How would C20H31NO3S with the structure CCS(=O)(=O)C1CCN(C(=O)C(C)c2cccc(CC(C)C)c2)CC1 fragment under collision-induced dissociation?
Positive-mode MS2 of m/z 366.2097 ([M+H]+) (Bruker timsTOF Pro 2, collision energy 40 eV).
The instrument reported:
161.133 <100> (C12H17+)
178.090 <26> (C7H16NO2S+)
84.081 <18> (C5H10N+)
119.086 <15> (C9H11+)
105.070 <8> (C8H9+)
91.055 <3> (C7H7+)
Ion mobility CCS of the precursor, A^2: 188.4
